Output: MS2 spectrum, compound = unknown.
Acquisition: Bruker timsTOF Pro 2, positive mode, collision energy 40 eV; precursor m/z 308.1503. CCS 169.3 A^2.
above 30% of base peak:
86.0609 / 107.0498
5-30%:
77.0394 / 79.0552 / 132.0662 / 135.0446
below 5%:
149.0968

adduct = [M+H]+
neutral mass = 307.1420
precursor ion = C16H22NO5+
formula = C16H21NO5
smiles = CC(C)Oc1ccccc1CC(=O)N1CCOC(C(=O)O)C1
